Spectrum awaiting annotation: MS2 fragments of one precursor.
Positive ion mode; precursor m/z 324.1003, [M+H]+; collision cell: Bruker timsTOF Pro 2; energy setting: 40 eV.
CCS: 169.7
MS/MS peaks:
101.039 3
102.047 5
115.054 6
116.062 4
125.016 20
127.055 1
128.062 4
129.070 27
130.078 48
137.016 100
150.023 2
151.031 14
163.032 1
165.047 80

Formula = C16H18ClNO4
Smiles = Clc1ccc(C2(C(=O)N3CCOC(C(=O)O)C3)CCC2)cc1
Name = 4-[1-(4-chlorophenyl)cyclobutanecarbonyl]morpholine-2-carboxylic acid
